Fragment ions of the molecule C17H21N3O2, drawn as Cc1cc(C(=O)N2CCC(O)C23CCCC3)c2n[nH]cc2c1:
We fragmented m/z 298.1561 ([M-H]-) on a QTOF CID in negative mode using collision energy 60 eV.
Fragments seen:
131.061 100
130.054 15
156.057 9
